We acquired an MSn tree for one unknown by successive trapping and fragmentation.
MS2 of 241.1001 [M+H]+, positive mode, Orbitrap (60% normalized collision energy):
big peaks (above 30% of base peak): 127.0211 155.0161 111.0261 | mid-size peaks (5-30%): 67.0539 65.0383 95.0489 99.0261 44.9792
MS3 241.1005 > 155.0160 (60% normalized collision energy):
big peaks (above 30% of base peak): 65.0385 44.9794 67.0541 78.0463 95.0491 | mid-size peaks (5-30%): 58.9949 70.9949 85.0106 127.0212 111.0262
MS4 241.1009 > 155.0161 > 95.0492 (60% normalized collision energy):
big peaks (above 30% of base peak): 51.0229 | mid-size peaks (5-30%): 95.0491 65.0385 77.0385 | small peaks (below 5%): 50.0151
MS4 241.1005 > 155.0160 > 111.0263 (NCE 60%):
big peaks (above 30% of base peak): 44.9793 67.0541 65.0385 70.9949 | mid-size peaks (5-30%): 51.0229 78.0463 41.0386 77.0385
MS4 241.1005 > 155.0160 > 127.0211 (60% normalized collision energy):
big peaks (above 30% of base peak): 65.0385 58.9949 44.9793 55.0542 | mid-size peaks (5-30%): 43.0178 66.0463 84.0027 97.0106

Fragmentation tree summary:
C11H17N2O2S+ -(C4H10N2)-> C7H7O2S+ -(COS)-> C6H7O+
C11H17N2O2S+ -(C4H10N2)-> C7H7O2S+ -(CO2)-> C6H7S+
C11H17N2O2S+ -(C4H10N2)-> C7H7O2S+ -(CO)-> C6H7OS+
Formula: C11H16N2O2S
Smiles: Cc1cc(C(=O)O)sc1CN1CCNCC1
